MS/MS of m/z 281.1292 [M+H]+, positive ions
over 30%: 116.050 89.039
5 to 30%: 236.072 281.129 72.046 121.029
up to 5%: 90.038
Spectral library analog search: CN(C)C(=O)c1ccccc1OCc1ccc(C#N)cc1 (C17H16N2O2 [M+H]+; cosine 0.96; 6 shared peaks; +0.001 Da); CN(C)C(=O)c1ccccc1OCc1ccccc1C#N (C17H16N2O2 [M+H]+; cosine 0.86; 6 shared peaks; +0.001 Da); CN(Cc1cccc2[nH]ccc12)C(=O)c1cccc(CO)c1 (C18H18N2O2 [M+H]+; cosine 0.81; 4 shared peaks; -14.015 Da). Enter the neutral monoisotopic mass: 280.1212. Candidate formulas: C17H16N2O2 (+2.7 ppm), C15H21O3P (-3.2 ppm), C11H18F2N2O4 (-5.5 ppm), C12H22FO4P (-7.3 ppm); 23 CHNOPSFCl formulas within 10 ppm. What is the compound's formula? C17H16N2O2. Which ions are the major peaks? 236.072 C15H10NO2+; 121.029 C7H5O2+; 116.050 C8H6N+; 89.039 C7H5+; 72.046 C3H6NO+. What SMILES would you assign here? CN(C)C(=O)c1ccccc1OCc1cccc(C#N)c1. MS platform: Bruker timsTOF Pro 2. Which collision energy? 20/40/60 eV combined.
